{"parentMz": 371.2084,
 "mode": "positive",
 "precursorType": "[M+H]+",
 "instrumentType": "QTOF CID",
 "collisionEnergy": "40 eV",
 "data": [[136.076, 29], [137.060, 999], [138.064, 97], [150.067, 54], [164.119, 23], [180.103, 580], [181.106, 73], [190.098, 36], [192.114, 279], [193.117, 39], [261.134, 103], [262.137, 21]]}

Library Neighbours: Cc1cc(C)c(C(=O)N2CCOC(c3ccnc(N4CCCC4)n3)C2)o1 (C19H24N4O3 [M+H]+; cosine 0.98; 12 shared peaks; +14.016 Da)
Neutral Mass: 370.2005
Candidate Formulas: C13H32ClN6O2P (-0.4 ppm), C20H26N4O3 (+1.7 ppm), C17H33ClF2N2S (-2.6 ppm), C14H27N8O2P (+4.5 ppm), C13H23FN10O2 (+5.9 ppm); 57 CHNOPSFCl formulas within 10 ppm
Formula: C20H26N4O3
Fragments: 261.134 C13H17N4O2+; 192.114 C10H14N3O+; 180.103 C10H14NO2+; 150.067 C7H8N3O+; 137.060 C8H9O2+
Smiles: CCc1cc(C)c(C(=O)N2CCOC(c3ccnc(N4CCCC4)n3)C2)o1
